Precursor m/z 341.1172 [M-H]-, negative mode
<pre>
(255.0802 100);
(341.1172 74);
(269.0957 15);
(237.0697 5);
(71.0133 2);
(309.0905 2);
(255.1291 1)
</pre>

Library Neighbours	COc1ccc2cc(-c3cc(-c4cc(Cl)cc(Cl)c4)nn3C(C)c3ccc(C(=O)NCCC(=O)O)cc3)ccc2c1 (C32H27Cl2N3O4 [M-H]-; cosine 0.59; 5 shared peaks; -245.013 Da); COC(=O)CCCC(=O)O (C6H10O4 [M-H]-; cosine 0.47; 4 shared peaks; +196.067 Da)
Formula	C15H22N2O5S
Name	3-[4-(2-methoxy-5-methylphenyl)sulfonylpiperazin-1-yl]propanoic acid
Smiles	C1CN(CCC(=O)O)CCN1S(=O)(=O)c1cc(C)ccc1OC
Instrument	Orbitrap ID-X
Collision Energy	20% (normalized)
